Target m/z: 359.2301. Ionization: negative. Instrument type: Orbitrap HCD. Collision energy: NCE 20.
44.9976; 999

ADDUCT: [M+HCOO]-
FORMULA: C15H30N4O3
SMILES: C(=O)(NCCOC)NCC1CCN(C(=O)NC(C)(C)C)CC1
